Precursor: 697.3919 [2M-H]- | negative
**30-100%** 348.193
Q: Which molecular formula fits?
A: C18H27N3O4
Q: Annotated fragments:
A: 348.193 C18H26N3O4-
Q: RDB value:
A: 7
Q: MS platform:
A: Bruker timsTOF Pro 2
Q: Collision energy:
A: 20 eV
Q: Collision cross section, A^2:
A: 258.8
